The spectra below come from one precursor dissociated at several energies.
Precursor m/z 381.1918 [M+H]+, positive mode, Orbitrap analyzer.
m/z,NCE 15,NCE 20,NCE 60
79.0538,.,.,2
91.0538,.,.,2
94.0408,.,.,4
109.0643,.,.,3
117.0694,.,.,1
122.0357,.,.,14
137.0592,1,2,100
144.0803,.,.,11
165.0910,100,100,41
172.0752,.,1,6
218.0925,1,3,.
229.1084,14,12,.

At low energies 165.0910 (C10H13O2+) dominates the spectrum; 137.0592 (C8H9O2+) does so at high energies.
1. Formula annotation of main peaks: 229.1084 C12H13N4O+, 165.0910 C10H13O2+, 137.0592 C8H9O2+
2. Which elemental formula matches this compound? C21H24N4O3
3. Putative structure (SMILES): CCOc1cc(CNC(=O)c2cn(-c3ccc(C)c(C)c3)nn2)ccc1OC
